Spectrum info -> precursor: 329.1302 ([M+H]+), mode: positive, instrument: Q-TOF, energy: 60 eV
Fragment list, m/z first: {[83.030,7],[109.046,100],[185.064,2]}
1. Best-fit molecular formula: C18H17FN2O3
2. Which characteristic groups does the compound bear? carboxylic acid, amide, benzene ring, pyridine, aryl fluoride
3. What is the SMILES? C1CC1CN(Cc1ccc(F)cc1)C(=O)c1cc(C(=O)O)ccn1
4. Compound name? 2-[(cyclopropylmethyl)[(4-fluorophenyl)methyl]carbamoyl]pyridine-4-carboxylic acid
